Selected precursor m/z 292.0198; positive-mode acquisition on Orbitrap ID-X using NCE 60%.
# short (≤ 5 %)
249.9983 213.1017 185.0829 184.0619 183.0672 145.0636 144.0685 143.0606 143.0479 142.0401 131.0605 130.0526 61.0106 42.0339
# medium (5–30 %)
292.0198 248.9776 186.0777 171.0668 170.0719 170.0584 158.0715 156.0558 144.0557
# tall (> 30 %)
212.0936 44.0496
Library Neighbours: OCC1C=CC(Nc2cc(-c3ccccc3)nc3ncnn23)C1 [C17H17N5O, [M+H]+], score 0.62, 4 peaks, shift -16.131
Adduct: [M+H]+
Formula: C11H10BrN5
Class: Organoheterocyclic compounds > Diazanaphthalenes > Benzodiazines
Smiles: Brc1c(NC2=NCCN2)ccc2nccnc12
Name: brimonidine
